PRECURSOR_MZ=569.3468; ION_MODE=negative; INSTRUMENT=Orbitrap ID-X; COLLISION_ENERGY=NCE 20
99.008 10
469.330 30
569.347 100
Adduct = [M-H]-
Candidate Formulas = C30H46N6O5 (+1.9 ppm), C34H50O7 (-2.8 ppm), C22H48ClF5N8O (-3.3 ppm); 95 CHNOPSFCl formulas within 5 ppm
Formula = C34H50O7
Class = Triterpenoids
Groups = carboxylic acid; ester; ketone
Name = carbenoxolone
Smiles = CC1(C(=O)O)CCC2(C)CCC3(C)C(=CC(=O)C4C5(C)CCC(OC(=O)CCC(=O)O)C(C)(C)C5CCC43C)C2C1
